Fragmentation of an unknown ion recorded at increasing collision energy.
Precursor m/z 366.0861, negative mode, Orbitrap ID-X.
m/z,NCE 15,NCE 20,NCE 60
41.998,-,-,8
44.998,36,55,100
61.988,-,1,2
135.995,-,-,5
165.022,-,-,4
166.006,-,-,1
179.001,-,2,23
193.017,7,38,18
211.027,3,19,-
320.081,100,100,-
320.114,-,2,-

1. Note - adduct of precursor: [M+HCOO]-
2. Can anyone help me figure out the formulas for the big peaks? 320.081 C15H15ClN3O3-; 193.017 C9H6ClN2O-; 179.001 C8H4ClN2O-
3. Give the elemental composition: C15H16ClN3O3
4. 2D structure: O=C(Cn1cnc2cc(Cl)ccc2c1=O)NCC1CCCO1
